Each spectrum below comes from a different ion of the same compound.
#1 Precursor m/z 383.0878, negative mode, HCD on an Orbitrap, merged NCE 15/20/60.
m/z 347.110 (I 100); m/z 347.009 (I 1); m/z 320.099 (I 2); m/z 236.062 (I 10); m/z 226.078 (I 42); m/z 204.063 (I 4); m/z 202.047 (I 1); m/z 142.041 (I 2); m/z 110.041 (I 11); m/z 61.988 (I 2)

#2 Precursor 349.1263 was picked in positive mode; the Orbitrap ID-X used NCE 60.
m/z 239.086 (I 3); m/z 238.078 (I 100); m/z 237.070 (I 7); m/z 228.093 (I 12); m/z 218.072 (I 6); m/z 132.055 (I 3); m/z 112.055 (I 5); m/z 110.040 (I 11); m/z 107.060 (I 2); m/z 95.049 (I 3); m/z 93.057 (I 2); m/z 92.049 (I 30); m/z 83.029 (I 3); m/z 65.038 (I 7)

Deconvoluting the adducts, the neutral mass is 348.1184 from 383.0878 as [M+Cl]-; 348.1190 from 349.1263 as [M+H]+.
Question: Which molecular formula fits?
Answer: C20H14F2N4
Question: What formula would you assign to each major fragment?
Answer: from the [M+H]+ precursor, 238.078 C14H9FN3+; 218.072 C14H8N3+; 112.055 C6H7FN+; 110.040 C6H5FN+; 92.049 C6H6N+
Question: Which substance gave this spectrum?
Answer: N2,N3-bis(4-fluorophenyl)quinoxaline-2,3-diamine
Question: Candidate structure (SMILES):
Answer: n1c(Nc2ccc(F)cc2)c(Nc2ccc(F)cc2)nc2ccccc12
